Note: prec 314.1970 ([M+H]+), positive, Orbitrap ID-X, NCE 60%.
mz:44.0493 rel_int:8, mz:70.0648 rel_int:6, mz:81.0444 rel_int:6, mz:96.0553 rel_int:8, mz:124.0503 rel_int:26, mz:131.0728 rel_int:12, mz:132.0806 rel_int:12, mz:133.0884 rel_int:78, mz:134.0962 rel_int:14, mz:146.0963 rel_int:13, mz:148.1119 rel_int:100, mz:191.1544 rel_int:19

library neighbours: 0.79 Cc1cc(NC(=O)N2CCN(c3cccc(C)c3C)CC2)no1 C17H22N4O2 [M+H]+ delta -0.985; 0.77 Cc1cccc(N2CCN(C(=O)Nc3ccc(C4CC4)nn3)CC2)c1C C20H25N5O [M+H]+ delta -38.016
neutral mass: 313.1903
candidate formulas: C13H28FNO6 (-1.1 ppm), C17H23N5O (-1.7 ppm), C9H25ClFN9 (-2.6 ppm); 8 CHNOPSFCl formulas within 5 ppm
formula: C17H23N5O
precursor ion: C17H24N5O+
groups: aniline nitrogen, urea, benzene ring, piperazine, pyrazole
smiles: C1CN(c2cccc(C)c2C)CCN1C(=O)Nc1cnn(C)c1
name: 4-(2,3-dimethylphenyl)-N-(1-methyl-1H-pyrazol-4-yl)piperazine-1-carboxamide
